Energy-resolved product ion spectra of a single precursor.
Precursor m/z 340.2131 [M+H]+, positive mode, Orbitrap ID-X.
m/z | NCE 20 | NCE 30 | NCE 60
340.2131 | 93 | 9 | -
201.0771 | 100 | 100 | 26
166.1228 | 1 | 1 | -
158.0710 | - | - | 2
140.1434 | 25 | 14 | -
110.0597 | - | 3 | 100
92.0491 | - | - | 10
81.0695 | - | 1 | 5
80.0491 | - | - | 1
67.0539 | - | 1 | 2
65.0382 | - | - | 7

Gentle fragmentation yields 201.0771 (C10H9N4O+) as the main ion, while stronger fragmentation makes 110.0597 (C6H8NO+) the main ion.
- For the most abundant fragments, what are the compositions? 201.0771 C10H9N4O+; 140.1434 C9H18N+; 110.0597 C6H8NO+; 92.0491 C6H6N+
- Which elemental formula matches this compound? C19H25N5O
- Annotated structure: CC1CCN(C(=O)Nc2cnn(Cc3ccccn3)c2)CC12CCC2
